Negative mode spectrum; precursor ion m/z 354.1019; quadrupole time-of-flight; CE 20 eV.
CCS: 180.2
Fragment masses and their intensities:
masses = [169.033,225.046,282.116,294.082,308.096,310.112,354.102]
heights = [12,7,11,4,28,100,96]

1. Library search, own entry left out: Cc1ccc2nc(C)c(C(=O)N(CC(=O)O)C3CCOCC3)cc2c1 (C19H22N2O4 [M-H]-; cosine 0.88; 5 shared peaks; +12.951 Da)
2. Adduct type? [M-H]-
3. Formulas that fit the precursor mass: C16H21NO6S (+0.6 ppm), C13H22FNO7S (-2.6 ppm), C17H14F5N3 (-4.5 ppm), C14H24ClFNO4P (-6.7 ppm); 83 CHNOPSFCl formulas within 10 ppm
4. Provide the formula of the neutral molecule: C16H21NO6S
5. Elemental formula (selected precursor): C16H20NO6S-
6. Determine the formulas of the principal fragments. 310.112 C15H20NO4S-; 308.096 C15H18NO4S-; 169.033 C8H9O2S-
7. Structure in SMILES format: Cc1ccc(S(C)(=O)=O)cc1C(=O)N(CC(=O)O)C1CCOCC1
